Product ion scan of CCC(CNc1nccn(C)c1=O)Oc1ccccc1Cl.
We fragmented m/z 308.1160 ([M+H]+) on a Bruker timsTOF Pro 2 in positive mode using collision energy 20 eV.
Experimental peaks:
**medium (5–30 %)** 126.0664 [C5H8N3O+]; 138.0665 [C6H8N3O+]
**strong (> 30 %)** 180.1135 [C9H14N3O+]; 308.1164 [C15H19ClN3O2+]
CCS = 167.6
